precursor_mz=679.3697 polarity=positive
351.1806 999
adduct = [2M+Na]+
formula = C18H24N4O2
instrument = Bruker timsTOF Pro 2
collision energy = 20 eV
ccs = 265.7
